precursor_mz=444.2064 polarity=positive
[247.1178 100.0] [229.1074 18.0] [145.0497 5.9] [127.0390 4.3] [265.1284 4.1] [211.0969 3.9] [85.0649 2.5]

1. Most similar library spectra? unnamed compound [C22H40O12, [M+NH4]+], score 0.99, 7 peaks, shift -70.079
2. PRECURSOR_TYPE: [M+NH4]+
3. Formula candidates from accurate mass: C22H26N4O3S (0.0 ppm), C17H30O12 (-2.7 ppm), C15H23FN10O2S (+3.6 ppm); 83 CHNOPSFCl formulas within 5 ppm
4. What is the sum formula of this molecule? C17H30O12
5. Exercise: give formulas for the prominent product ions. 265.1284 C11H21O7+; 247.1178 C11H19O6+; 229.1074 C11H17O5+; 145.0497 C6H9O4+; 127.0390 C6H7O3+
6. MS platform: Orbitrap ID-X
7. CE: NCE 15
